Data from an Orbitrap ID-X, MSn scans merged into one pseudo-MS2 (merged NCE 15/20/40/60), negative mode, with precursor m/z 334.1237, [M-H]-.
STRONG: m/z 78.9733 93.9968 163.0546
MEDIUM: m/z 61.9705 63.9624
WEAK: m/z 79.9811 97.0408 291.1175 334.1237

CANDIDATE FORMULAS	C24H17NO (-0.1 ppm), C13H22FN3O4S (-1.6 ppm), C16H21N3O3S (+1.8 ppm); 30 CHNOPSFCl formulas within 5 ppm
FORMULA	C16H21N3O3S
RDBE	8
SMILES	c1cccc2c1CC1C(NC(=O)N3CCCC3CS(N)(=O)=O)C21
